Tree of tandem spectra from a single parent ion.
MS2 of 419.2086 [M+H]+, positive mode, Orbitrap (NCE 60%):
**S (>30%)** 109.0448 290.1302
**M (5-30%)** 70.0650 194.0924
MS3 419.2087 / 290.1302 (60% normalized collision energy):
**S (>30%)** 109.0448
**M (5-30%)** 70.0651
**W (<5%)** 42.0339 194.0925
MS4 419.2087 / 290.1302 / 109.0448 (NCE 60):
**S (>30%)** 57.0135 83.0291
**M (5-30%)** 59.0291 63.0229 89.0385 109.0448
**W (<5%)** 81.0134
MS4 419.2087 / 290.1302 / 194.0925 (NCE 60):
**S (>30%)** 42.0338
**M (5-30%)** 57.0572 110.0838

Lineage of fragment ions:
C21H28FN4O4+, minus C6H11NO2 gives C15H17FN3O2+, minus C8H11N3O2 gives C7H6F+
C21H28FN4O4+, minus C6H11NO2 gives C15H17FN3O2+, minus C6H5F gives C9H12N3O2+
Q: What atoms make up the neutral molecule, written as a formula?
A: C21H27FN4O4
Q: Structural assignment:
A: O=C(CN1CCC2(CC1)NC(=O)N(Cc1ccc(F)cc1)C2=O)NCC1CCCO1
